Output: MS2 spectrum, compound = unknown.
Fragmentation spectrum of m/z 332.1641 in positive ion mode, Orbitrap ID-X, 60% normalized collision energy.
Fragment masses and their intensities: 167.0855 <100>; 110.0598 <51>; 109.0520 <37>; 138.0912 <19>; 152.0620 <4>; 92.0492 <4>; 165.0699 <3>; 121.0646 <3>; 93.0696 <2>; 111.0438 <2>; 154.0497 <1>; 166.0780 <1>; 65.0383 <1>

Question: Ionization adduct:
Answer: [M+H]+
Question: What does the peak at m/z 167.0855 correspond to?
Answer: C13H11+
Question: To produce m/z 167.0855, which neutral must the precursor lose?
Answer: C9H11NO2
Question: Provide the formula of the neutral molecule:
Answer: C22H21NO2
Question: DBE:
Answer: 13
Question: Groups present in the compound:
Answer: amide; benzene ring
Question: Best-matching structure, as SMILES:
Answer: CCOc1ccccc1NC(=O)Cc1ccc(-c2ccccc2)cc1
